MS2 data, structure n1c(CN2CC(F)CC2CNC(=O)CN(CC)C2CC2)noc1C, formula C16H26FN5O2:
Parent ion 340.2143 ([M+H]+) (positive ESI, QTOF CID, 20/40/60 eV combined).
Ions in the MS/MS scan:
ABUNDANT [>30%]:
98.0966 116.0873 126.0917 340.2146
LESS ABUNDANT [5-30%]:
70.0653 94.0652 96.0810 100.1123 114.0717 156.0935 171.1298 198.1045 215.1304 255.1264 255.1618 256.1750
